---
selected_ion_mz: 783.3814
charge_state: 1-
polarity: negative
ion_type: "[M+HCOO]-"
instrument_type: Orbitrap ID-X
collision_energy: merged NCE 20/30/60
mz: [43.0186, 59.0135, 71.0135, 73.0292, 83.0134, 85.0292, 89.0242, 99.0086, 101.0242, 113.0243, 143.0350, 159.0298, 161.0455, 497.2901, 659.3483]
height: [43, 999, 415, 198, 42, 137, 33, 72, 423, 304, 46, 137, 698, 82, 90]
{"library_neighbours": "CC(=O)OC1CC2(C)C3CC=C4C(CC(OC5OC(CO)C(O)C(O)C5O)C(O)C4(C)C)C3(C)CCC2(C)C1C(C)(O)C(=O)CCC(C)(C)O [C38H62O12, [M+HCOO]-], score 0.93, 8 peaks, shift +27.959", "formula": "C38H58O14", "precursor_ion": "C39H59O16-", "fragments": "161.0455 C6H9O5-; 113.0243 C5H5O3-; 101.0242 C4H5O3-; 71.0135 C3H3O2-; 59.0135 C2H3O2-", "diagnostic_ions": "113.0243 = hexuronic-acid or hexose ring fragment, 59.0135 = acetate or sugar cross-ring ion", "class": "Lipids and lipid-like molecules > Steroids and steroid derivatives > Steroid lactones", "np_class": "Terpenoids > Steroids", "smiles": "COC1CC(OC2CCC3(C)C(CCC4C3CCC3(C)C(C5=CC(=O)OC5)C(OC(C)=O)CC43O)C2)OC(C)C1OC1OC(CO)C(O)C(O)C1O", "name": "Urechitoxin", "main_family": "Apocynaceae"}
